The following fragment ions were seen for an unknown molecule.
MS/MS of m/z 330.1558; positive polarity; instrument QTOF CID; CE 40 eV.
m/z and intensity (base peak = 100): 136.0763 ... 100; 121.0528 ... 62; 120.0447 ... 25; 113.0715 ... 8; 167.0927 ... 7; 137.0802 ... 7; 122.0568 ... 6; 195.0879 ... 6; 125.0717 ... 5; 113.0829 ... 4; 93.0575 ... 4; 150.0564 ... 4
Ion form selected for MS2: [M+H]+
Neutral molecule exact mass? 329.1488
Any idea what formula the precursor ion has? C16H20N5O3+
Annotated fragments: 195.0879 C8H11N4O2+; 167.0927 C7H11N4O+; 136.0763 C8H10NO+; 121.0528 C5H5N4+; 120.0447 C7H6NO+
Deduce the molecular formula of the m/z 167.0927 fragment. C7H11N4O+
Loss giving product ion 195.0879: C8H9NO
Formula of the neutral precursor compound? C16H19N5O3
Count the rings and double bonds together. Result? 10
Contained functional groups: amide; lactam; methoxy; benzene ring
Known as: N-(1,5-dimethyl-1H-1,2,3-triazol-4-yl)-1-(2-methoxyphenyl)-5-oxopyrrolidine-3-carboxamide
What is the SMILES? COc1ccccc1N1CC(C(=O)Nc2nnn(C)c2C)CC1=O
